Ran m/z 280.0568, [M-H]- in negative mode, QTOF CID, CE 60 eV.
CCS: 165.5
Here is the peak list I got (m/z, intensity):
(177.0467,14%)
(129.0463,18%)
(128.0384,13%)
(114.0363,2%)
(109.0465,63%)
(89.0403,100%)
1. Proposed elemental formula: C12H12FN3O2S
2. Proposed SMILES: C(OC)c1nsc(NC(=O)c2cc(C)ccc2F)n1
